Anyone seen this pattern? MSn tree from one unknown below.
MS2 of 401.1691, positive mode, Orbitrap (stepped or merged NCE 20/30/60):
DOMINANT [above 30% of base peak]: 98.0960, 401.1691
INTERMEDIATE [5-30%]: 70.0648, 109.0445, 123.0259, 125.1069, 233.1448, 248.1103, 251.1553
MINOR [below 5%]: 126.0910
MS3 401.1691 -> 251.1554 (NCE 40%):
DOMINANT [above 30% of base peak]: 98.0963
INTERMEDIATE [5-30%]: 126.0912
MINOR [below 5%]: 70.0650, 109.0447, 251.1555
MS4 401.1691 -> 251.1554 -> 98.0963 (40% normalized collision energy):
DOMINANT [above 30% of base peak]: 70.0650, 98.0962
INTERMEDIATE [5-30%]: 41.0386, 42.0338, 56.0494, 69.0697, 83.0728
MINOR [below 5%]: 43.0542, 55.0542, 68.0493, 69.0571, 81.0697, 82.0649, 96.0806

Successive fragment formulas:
C22H26FN2O2S+ -(C8H6OS)-> C14H20FN2O+ -(C8H8FNO)-> C6H12N+
Ion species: [M+H]+. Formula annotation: C22H25FN2O2S. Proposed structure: CC1(C(=O)NCc2cccc(F)c2)CCCN(C(=O)CSc2ccccc2)C1. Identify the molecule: N-[(3-FLUOROPHENYL)METHYL]-3-METHYL-1-[2-(PHENYLSULFANYL)ACETYL]PIPERIDINE-3-CARBOXAMIDE.
